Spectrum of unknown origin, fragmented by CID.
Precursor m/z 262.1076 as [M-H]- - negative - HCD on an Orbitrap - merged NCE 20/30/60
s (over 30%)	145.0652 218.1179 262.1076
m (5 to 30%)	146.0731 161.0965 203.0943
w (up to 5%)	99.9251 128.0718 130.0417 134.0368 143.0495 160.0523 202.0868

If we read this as [M-H]-, the neutral should be 262.1076 + 1.0073 = 263.1149 Da.
Candidate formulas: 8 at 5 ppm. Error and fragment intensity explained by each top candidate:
C8H18N5O3P +0.6 ppm, 71%
C7H14FN7O3 +2.5 ppm, 72%
C12H19F2NOS -2.5 ppm, 29%
C14H17NO4 -3.4 ppm, 99%
Record: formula C14H17NO4; mass accuracy -3.4 ppm; RDBE 7; chosen by fragment support.
So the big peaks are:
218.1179 C13H16NO2-, loss of carbon dioxide (CO2)
203.0943 C12H13NO2-, loss of C2H3O2
161.0965 C11H13O-, loss of C3H3NO3
146.0731 C10H10O-, loss of C4H6NO3
145.0652 C10H9O-, loss of C4H7NO3
Annotation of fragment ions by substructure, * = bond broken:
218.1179 *C1CCC(=O)N(C)C1c1ccc(OC)cc1
Name: 2-(4-methoxyphenyl)-1-methyl-6-oxopiperidine-3-carboxylic acid; Formula: C14H17NO4; SMILES: O=C(O)C1CCC(=O)N(C)C1c1ccc(OC)cc1
